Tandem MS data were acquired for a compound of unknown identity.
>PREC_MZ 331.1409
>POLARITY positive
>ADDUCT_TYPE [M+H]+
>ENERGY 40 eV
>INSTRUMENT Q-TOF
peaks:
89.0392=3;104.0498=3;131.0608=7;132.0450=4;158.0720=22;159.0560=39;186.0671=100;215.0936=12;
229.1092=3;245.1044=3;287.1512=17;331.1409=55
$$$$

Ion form [M+H]+; neutral M computed as 331.1409 - 1.0073 = 330.1336.
Note: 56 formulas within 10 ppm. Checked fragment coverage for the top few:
C8H20ClFN8O3 +1.6 ppm, 82%
C16H18N4O4 +2.5 ppm, 100%
C14H15FN8O -5.0 ppm, 90%
C10H19N8O3P +5.6 ppm, 45%
C16H18F4N2O -5.8 ppm, 90%
Annotation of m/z 287.1512 as C15H19N4O2+ requires C16H18N4O4; C14H15FN8O cannot supply it.
Taking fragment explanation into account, C16H18N4O4 ranks highest (+2.5 ppm; RDBE 10).
Interpretation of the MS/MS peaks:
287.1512 C15H19N4O2+, loss of carbon dioxide (CO2)
245.1044 C12H13N4O2+, loss of C4H6O2
215.0936 C11H11N4O+, loss of C5H8O3
186.0671 C10H8N3O+, loss of C6H11NO3
158.0720 C9H8N3+, loss of C7H11NO4
132.0450 C8H6NO+, loss of C8H13N3O3
Give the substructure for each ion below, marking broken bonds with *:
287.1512 *CC1CN(C(=O)c2ccc(-n3cncn3)cc2C)CCO1
245.1044 *OCCN(*)C(=O)c1ccc(-n2cncn2)cc1C
186.0671 *C(=O)c1ccc(-n2cncn2)cc1C
158.0720 *c1ccc(-n2cncn2)cc1C
The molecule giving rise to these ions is Cc1cc(-n2cncn2)ccc1C(=O)N1CCOC(CC(=O)O)C1 (C16H18N4O4).
